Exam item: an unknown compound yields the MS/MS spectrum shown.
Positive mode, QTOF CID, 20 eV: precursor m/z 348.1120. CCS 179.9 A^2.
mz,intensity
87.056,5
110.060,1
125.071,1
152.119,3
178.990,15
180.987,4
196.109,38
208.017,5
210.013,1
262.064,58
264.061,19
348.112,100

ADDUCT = [M+H]+
FORMULA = C17H18ClN3O3
RDBE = 10
SMILES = N1(C(=O)c2cc3cc(Cl)ccc3o2)CCC(N2CCNC2=O)CC1
